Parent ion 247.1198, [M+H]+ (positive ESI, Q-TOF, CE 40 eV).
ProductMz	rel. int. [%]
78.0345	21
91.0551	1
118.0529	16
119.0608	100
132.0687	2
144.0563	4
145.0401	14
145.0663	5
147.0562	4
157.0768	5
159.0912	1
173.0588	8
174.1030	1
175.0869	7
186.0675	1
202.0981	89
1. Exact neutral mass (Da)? 246.1117
2. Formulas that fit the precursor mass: C12H14N4O2 (+3.4 ppm), C11H19ClN2O2 (-4.0 ppm), C11H18O6 (+8.9 ppm); 11 CHNOPSFCl formulas within 10 ppm
3. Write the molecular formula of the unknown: C12H14N4O2
4. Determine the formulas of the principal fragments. 202.0981 C11H12N3O+, 147.0562 C8H7N2O+, 145.0401 C8H5N2O+, 119.0608 C7H7N2+, 118.0529 C7H6N2+
5. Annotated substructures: amide, pyridine, imidazole
6. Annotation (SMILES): CCC(NC(=O)c1cnc2ccccn12)C(N)=O
